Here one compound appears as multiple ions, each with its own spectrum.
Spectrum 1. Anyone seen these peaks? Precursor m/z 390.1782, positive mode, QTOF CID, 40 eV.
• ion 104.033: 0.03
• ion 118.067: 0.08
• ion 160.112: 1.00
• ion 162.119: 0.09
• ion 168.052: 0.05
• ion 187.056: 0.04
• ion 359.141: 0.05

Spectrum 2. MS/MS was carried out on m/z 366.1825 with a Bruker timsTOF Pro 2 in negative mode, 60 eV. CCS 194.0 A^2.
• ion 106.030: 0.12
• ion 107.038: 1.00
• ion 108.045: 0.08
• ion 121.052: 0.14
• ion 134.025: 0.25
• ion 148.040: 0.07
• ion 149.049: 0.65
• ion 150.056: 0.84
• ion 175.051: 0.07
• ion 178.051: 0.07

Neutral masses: 367.1890 from 390.1782 as [M+Na]+, 367.1898 from 366.1825 as [M-H]-.
FORMULA	C21H25N3O3
FRAGMENTS	from the [M+Na]+ precursor, 359.141 C20H20N2NaO3+; 160.112 C11H14N+; 118.067 C8H8N+
SMILES	CC(=O)Nc1ccc(O)c(C(=O)N(C)Cc2ccccc2N2CCCC2)c1
